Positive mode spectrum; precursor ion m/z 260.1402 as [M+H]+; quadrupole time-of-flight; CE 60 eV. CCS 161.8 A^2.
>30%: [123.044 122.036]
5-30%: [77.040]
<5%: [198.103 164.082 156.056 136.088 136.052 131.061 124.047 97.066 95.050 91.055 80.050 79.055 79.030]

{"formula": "C14H17N3O2", "smiles": "Cc1cc(C)c(C(=O)Nc2cc3n(n2)CCCC3)o1", "name": "3,5-dimethyl-N-{4H,5H,6H,7H-pyrazolo[1,5-a]pyridin-2-yl}furan-2-carboxamide"}
